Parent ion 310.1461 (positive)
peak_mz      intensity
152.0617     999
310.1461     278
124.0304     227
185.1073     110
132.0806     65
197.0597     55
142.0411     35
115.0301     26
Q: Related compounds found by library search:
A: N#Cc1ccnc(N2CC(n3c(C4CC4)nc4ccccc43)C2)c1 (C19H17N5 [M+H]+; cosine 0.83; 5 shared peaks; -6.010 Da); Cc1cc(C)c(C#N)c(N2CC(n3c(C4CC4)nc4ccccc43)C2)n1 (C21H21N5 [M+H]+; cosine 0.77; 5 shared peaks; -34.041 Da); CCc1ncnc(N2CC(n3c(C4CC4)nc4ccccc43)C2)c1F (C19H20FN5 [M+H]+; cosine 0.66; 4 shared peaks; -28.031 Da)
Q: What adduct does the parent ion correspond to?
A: [M+H]+
Q: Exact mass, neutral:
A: 309.1390
Q: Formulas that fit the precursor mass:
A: C9H17F6N5 (0.0 ppm), C13H21F2NO5 (+0.1 ppm), C17H16FN5 (-0.5 ppm), C14H17F2N5O (-4.2 ppm), C14H22F3NOS (+4.5 ppm); 13 CHNOPSFCl formulas within 5 ppm
Q: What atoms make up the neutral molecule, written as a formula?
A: C17H16FN5
Q: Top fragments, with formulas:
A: 185.1073 C12H13N2+; 152.0617 C7H7FN3+; 124.0304 C5H3FN3+
Q: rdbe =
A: 12
Q: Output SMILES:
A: Fc1cnc(N2CC(n3c(C4CC4)nc4ccccc43)C2)nc1
Q: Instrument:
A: Orbitrap ID-X
Q: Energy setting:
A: NCE 30
